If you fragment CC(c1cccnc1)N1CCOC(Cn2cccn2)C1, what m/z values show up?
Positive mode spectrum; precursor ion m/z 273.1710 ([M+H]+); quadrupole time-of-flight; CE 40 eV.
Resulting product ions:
[77.040, 5] [C6H5+];[78.035, 8] [C5H4N+];[79.055, 5];[80.051, 2] [C5H6N+];[100.077, 9] [C5H10NO+];[106.066, 100] [C7H8N+];[108.081, 9] [C7H10N+];[125.072, 8] [C6H9N2O+];[168.114, 13] [C8H14N3O+].
CCS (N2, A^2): 161.2
